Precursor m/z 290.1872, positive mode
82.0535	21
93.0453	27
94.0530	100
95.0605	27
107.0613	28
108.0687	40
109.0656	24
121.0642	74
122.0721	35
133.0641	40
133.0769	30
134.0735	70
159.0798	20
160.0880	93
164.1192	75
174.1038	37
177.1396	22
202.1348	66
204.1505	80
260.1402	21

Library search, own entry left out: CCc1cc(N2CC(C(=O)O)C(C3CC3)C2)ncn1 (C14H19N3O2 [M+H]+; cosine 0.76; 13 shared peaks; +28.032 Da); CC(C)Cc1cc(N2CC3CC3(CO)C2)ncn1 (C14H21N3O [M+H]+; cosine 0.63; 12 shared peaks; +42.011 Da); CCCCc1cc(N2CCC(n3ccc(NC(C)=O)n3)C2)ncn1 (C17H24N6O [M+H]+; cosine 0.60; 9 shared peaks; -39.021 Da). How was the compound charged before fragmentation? [M+H]+. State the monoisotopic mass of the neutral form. 289.1790. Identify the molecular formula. C16H23N3O2. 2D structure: CCCCc1cc(N2CC(C(=O)O)C(C3CC3)C2)ncn1. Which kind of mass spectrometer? Bruker timsTOF Pro 2. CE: 60 eV. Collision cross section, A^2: 175.3.
